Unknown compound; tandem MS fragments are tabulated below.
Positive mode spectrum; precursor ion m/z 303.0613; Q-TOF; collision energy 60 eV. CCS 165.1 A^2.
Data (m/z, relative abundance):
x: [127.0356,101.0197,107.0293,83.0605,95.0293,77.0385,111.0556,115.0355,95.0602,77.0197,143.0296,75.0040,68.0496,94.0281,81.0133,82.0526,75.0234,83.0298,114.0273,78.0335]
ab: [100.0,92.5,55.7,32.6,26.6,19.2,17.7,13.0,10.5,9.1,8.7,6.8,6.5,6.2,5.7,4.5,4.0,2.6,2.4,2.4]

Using [M+H]+, the arithmetic 303.0613 - 1.0073 gives 302.0540 Da for M.
Accurate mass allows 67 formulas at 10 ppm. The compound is C12H12F2N2O3S (+1.2 ppm, 7 rings plus double bonds).
Can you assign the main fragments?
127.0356 C7H5F2+, loss of C5H8N2O3S
115.0355 C6H5F2+, loss of C6H8N2O3S
111.0556 C5H7N2O+, loss of C7H6F2O2S
107.0293 C7H4F+, loss of C5H9FN2O3S
95.0602 C5H7N2+, loss of C7H6F2O3S
95.0293 C6H4F+, loss of C6H9FN2O3S
83.0605 C4H7N2+, loss of C8H6F2O3S
77.0385 C6H5+, loss of C6H8F2N2O3S; phenyl
68.0496 C4H6N+, loss of C8H7F2NO3S
Hence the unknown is Cc1ccc(S(=O)(=O)NCCc2cnoc2)c(F)c1F, corresponding to C12H12F2N2O3S.
